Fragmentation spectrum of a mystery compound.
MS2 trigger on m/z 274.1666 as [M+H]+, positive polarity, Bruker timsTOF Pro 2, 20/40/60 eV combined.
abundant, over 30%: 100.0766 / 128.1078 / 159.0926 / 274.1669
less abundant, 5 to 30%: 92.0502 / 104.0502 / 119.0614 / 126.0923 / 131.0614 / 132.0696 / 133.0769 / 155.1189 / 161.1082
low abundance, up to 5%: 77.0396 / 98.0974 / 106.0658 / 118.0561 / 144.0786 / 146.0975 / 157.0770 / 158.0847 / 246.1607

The [M+H]+ assignment implies a neutral mass of 274.1666 - 1.0073 = 273.1593 Da.
Candidates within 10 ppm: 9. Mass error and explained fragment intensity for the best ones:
C14H19N5O +1.3 ppm, 97%
C11H20FN5O2 -2.9 ppm, 45%
C12H24N3O2P -4.7 ppm, 47%
C13H24ClN3O -5.4 ppm, 40%
The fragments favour C14H19N5O (+1.3 ppm; RDBE 8).
Annotated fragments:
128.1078 C7H14NO+, loss of C7H6N4
126.0923 C7H12NO+, loss of C7H8N4
100.0766 C5H10NO+, loss of C9H10N4; methylene-morpholinium
77.0396 C6H5+, loss of C8H15N5O; phenyl
The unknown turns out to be 4-[3-(1-phenyl-1H-1,2,3,4-tetrazol-5-yl)propyl]morpholine; its formula is C14H19N5O and its SMILES is c1ccc(-n2nnnc2CCCN2CCOCC2)cc1.
